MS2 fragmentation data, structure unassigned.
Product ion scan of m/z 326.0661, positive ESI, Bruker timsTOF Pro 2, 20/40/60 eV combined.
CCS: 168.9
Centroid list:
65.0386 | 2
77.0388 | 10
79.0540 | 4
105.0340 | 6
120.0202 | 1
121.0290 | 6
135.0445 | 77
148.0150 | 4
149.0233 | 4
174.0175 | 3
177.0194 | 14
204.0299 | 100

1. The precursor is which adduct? [M+H]+
2. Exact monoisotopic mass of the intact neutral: 325.0586
3. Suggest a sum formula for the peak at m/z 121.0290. C7H5O2+
4. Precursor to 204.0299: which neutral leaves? C7H6O2
5. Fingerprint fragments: 135.0445 = methylenedioxybenzyl or methoxybenzoyl; 105.0340 = benzoyl; 77.0388 = phenyl
6. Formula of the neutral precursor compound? C17H11NO6
7. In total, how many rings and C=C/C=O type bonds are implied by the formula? 13
8. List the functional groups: carboxylic acid; imide; benzene ring
9. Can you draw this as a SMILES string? O=C(O)c1ccc2c(c1)C(=O)N(Cc1ccc3c(c1)OCO3)C2=O
